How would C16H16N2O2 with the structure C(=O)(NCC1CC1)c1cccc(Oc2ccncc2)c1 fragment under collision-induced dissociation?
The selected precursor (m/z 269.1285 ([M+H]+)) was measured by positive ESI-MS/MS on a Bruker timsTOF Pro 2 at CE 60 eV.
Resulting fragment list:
mz,intensity,formula
75.0231,4,C6H3+
76.0309,6,C6H4+
77.0386,3,C6H5+
92.0498,2,C6H6N+
94.0291,3,C5H4NO+
96.0449,9,C5H6NO+
115.0545,17,
116.0495,3,C8H6N+
117.0584,4,C8H7N+
127.0543,2,
141.0574,6,C10H7N+
142.0651,9,C10H8N+
145.0516,2,C9H7NO+
154.0654,7,C11H8N+
170.0607,100,C11H8NO+
171.0681,68,C11H9NO+
197.0718,15,C12H9N2O+
215.0818,7,C12H11N2O2+
CCS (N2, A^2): 172.7
